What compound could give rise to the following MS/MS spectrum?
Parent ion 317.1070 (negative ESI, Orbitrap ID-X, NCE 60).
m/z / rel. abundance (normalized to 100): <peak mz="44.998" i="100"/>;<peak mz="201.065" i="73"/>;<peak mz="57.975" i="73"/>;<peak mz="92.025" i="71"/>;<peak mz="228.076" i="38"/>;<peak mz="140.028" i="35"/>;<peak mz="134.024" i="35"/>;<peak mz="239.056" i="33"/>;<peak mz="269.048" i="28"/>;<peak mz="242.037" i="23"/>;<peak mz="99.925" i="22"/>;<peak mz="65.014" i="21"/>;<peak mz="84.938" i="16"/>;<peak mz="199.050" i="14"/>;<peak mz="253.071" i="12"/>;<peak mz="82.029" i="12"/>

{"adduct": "[M-H]-", "formula": "C15H18N4O2S", "smiles": "COc1ccc(NC(C)=O)cc1Nc1nc(SC)ncc1C", "name": "N-(4-methoxy-3-{[5-methyl-2-(methylsulfanyl)pyrimidin-4-yl]amino}phenyl)acetamide"}
